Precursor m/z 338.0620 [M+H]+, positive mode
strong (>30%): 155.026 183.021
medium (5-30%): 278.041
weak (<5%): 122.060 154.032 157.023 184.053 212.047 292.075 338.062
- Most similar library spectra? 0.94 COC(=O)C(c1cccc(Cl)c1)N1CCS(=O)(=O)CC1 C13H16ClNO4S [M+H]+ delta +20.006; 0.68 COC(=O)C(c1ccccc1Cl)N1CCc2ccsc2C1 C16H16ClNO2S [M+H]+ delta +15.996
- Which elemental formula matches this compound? C16H16ClNO3S
- Fragmentation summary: 278.041 C14H13ClNOS+, 183.021 C9H8ClO2+, 155.026 C8H8ClO+
- From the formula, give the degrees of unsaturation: 9
- Ontology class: Organic acids and derivatives > Carboxylic acids and derivatives > Amino acids, peptides, and analogues
- Proposed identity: clopidogrel thiolactone
- Deduced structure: C(=O)(OC)C(c1ccccc1Cl)N1CCC2SC(=O)C=C2C1
- Instrument: Orbitrap ID-X
- Energy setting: NCE 30
